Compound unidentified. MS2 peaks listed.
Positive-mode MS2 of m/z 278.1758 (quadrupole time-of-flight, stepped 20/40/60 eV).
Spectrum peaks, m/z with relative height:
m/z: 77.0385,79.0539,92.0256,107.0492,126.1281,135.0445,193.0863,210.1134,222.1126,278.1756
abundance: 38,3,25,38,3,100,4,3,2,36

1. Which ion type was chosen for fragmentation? [M+H]+
2. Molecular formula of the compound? C16H23NO3
3. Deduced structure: c1ccc(OC)cc1C(=O)N1CCCOC(C(C)C)C1
